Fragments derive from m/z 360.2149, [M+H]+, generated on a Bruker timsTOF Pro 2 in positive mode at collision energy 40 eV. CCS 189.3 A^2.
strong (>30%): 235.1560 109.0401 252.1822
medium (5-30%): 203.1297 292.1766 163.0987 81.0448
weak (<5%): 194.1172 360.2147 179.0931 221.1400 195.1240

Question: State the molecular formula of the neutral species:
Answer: C17H25N7O2
Question: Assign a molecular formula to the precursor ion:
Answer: C17H26N7O2+
Question: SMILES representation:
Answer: n1cnc(N(C)C)cc1N1CC(OC)CC1CNC(=O)Cn1ccnc1
